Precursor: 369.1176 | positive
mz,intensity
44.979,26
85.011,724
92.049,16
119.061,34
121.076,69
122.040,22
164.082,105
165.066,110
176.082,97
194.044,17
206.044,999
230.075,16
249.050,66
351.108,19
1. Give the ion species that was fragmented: [M+H]+
2. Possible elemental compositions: C19H17FN4OS (-1.1 ppm), C19H23ClFO2P (-1.4 ppm), C11H19ClF2N8S (-1.8 ppm); 63 CHNOPSFCl formulas within 5 ppm
3. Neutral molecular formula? C19H17FN4OS
4. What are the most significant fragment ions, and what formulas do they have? 249.050 C12H10FN2OS+; 206.044 C11H9FNS+; 176.082 C9H10N3O+; 164.082 C8H10N3O+; 121.076 C7H9N2+
5. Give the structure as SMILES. O=C(NCCc1csc(-c2ccc(F)cc2)n1)c1cc2c(nn1)CCC2
6. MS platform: Orbitrap ID-X
7. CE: 45% (normalized)
